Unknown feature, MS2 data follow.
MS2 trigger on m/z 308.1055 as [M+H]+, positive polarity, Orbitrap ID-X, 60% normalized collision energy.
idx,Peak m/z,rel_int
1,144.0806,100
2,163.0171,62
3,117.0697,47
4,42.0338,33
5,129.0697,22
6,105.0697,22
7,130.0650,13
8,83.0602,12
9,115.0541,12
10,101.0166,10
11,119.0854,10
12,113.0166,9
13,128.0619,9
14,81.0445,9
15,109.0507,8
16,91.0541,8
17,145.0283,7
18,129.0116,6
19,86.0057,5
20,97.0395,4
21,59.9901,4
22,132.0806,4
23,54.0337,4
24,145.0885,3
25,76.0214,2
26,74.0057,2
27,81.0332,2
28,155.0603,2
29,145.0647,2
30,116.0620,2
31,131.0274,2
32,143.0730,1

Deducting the [M+H]+ adduct from the precursor gives 308.1055 - 1.0073 = 307.0982 Da.
Entry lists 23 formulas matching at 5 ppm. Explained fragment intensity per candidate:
C8H18N7O2PS +0.6 ppm, 86%
C14H17N3O3S -2.7 ppm, 98%
C12H11F2N7O -3.6 ppm, 89%
C14H14F5NO -4.3 ppm, 81%
C14H14FN3O4 +4.5 ppm, 89%
C12H11F2N7O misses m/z 101.0166; C14H17N3O3S gets it as C3H5N2S+.
Best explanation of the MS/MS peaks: C14H17N3O3S (-2.7 ppm, RDBE 8).
Fragment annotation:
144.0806 C10H10N+, loss of C4H8N2O3S
130.0650 C9H8N+, loss of C5H10N2O3S
129.0697 C10H9+, loss of C4H9N3O3S
117.0697 C9H9+, loss of C5H9N3O3S
105.0697 C8H9+, loss of C6H9N3O3S
83.0602 C4H7N2+, loss of C10H11NO3S
42.0338 C2H4N+, loss of C12H14N2O3S
Assign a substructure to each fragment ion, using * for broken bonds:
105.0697 *Cc1ccccc1C*
83.0602 *c1cn(C)cn1
It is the C14H17N3O3S compound drawn as Cn1cnc(S(=O)(=O)NCC2Cc3ccccc3CO2)c1.
